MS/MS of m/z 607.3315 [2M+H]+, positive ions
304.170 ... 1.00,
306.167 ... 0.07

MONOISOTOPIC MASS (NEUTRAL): 303.1617. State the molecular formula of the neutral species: C13H25N3O3S. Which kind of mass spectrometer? Bruker timsTOF Pro 2. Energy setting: 20 eV. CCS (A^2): 242.2.
